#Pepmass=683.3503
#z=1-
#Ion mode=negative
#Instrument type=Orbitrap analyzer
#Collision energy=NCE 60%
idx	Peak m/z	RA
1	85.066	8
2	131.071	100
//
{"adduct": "[M+HCOO]-", "formula": "C30H54O14", "class": "Organic acids and derivatives > Peptidomimetics > Depsipeptides", "groups": "ester; alcohol", "smiles": "CCC(C)C(O)C(=O)OC(C(=O)OC(C(=O)OC(C(=O)OCC(O)C(O)C(O)C(O)CO)C(C)CC)C(C)CC)C(C)CC"}
